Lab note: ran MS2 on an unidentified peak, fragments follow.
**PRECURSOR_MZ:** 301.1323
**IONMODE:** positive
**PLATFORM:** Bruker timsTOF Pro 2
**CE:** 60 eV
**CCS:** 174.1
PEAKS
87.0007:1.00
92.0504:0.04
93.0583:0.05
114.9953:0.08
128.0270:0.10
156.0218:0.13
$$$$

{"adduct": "[M+H]+", "formula": "C14H21ClN2O3", "smiles": "COc1ncc(CN2CC(CO)OC(C)(C)C2)cc1Cl"}
